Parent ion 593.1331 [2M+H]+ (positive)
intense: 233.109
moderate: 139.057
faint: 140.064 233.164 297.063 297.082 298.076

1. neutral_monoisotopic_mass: 296.0631
2. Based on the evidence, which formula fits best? C13H13FN2O3S
3. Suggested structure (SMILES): COc1ccc(CS(=O)(=O)c2ncc(C)cn2)cc1F
4. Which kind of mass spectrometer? Bruker timsTOF Pro 2
5. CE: 20 eV
6. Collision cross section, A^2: 220.1
